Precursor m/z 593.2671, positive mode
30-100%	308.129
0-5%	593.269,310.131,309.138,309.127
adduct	[2M+Na]+
formula	C14H23NO3S
fragments	308.129 C14H23NNaO3S+
instrument	Bruker timsTOF Pro 2
collision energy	20 eV
ccs	259.6
